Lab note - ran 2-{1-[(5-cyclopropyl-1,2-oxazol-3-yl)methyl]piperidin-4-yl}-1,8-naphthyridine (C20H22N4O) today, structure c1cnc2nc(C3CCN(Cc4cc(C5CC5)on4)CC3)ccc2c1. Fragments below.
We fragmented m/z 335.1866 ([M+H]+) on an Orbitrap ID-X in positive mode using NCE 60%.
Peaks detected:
226.1340 = 30
211.1105 = 13
197.1073 = 39
195.0917 = 47
183.0916 = 69
182.0839 = 4
171.0917 = 10
169.0760 = 100
168.0682 = 11
157.0760 = 9
132.0680 = 6
131.0602 = 24
96.0806 = 56
94.0649 = 6
82.0650 = 3
70.0650 = 8
